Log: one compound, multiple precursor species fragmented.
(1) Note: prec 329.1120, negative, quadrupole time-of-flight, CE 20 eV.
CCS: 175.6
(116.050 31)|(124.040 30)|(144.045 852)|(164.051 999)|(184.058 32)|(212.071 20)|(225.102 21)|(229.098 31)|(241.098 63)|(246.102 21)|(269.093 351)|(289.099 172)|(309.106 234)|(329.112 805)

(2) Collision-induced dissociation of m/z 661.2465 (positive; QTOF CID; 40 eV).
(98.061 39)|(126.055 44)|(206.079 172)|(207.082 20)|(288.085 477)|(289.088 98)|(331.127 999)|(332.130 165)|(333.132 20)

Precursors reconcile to 330.1193 from 329.1120 as [M-H]-; 330.1196 from 661.2465 as [2M+H]+.
1. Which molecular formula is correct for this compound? C15H17F3N2O3
2. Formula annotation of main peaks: from the [M-H]- precursor, 309.106 C15H15F2N2O3-, 289.099 C15H14FN2O3-, 269.093 C15H13N2O3-, 164.051 C9H7FNO-, 144.045 C9H6NO-
3. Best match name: 1-methyl-N-[4-methyl-2-(2,2,2-trifluoroethoxy)phenyl]-5-oxopyrrolidine-3-carboxamide
4. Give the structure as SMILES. Cc1ccc(NC(=O)C2CC(=O)N(C)C2)c(OCC(F)(F)F)c1
